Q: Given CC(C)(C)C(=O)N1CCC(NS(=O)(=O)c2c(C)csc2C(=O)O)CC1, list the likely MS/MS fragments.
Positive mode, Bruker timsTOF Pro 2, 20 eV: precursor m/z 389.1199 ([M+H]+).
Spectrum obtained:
Masse 389.121 Int. 100
Masse 305.063 Int. 78
Masse 287.053 Int. 59
Masse 168.139 Int. 20
Masse 84.082 Int. 11
Masse 371.109 Int. 2
CCS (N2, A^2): 187.6
